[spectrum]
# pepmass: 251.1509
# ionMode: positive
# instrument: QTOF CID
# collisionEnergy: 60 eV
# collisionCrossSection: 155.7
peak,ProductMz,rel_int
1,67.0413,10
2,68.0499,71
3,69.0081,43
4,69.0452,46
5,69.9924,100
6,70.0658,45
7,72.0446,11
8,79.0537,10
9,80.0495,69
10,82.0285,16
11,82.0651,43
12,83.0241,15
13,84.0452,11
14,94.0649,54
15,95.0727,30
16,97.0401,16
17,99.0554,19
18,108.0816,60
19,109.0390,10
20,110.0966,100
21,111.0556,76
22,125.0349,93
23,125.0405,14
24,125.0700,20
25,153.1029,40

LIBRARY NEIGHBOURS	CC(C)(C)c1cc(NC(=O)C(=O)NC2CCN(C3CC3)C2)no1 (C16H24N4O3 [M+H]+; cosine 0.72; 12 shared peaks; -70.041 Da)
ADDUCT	[M+H]+
NEUTRAL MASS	250.1430
FORMULA	C12H18N4O2
FRAGMENTS	125.0349 C5H5N2O2+; 111.0556 C5H7N2O+; 110.0966 C7H12N+; 80.0495 C5H6N+; 68.0499 C4H6N+
GROUPS	tertiary amine, urea, pyrrolidine
SMILES	C1C(NC(=O)Nc2cc(C)on2)CCN1C1CC1
